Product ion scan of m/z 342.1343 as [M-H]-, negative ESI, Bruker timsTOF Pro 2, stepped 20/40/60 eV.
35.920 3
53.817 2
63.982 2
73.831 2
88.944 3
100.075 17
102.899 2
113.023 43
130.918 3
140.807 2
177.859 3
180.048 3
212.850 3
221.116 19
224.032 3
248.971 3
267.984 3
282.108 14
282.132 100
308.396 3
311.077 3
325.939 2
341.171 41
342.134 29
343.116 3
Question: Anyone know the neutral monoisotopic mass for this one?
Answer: 343.1418
Question: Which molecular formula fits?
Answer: C17H23F2NO2S
Question: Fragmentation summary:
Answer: 282.108 C15H19FO2S-, 100.075 C5H10NO-
Question: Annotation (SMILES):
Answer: CCSC(C(=O)NC1CCOC1c1ccc(F)c(F)c1)C(C)C
